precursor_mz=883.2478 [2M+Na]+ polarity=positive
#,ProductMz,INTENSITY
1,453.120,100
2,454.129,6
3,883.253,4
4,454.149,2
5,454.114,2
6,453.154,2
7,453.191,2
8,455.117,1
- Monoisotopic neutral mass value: 430.1295
- What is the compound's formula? C22H23ClN2O5
- MS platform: Bruker timsTOF Pro 2
- Which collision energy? 20 eV
- Collision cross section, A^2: 285.1
